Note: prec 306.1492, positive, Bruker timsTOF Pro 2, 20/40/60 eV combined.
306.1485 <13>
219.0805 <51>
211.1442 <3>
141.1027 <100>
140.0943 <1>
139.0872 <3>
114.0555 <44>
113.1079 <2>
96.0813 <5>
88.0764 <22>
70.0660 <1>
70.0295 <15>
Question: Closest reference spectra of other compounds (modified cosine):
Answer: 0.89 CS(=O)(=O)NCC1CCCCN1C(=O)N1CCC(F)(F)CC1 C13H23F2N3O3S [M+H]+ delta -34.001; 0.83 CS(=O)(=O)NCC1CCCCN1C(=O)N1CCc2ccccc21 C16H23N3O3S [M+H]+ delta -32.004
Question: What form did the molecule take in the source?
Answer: [M+H]+
Question: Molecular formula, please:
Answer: C12H23N3O4S
Question: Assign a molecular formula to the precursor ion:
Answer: C12H24N3O4S+
Question: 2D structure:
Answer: CS(=O)(=O)NCC1CCCCN1C(=O)N1CCOCC1
